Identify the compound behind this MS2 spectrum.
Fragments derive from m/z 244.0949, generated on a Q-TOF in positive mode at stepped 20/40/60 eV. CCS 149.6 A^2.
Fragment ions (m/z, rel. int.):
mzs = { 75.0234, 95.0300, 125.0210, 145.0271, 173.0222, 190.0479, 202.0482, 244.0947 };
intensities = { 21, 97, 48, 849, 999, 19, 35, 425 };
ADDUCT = [M+H-NH3]+
NEUTRAL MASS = 260.1136
PRECURSOR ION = C12H13F3NO+
FRAGMENTS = 202.0482 C9H7F3NO+, 173.0222 C8H4F3O+, 145.0271 C7H4F3+
FORMULA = C12H15F3N2O
RDBE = 5
GROUPS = amide, primary amine, benzene ring, trifluoromethyl
SMILES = FC(F)(F)c1ccc(C(=O)NCC(C)CN)cc1
